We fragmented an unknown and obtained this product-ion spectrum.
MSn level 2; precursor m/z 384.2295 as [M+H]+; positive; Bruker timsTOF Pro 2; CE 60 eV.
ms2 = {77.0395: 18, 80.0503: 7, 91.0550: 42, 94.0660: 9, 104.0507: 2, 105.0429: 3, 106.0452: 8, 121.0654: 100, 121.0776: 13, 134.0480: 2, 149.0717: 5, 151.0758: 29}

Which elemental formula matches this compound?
C22H29N3O3
Proposed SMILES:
COc1ccc(CN(CC2CCC2)C(=O)C2CC2c2cnn(C)c2)c(OC)c1
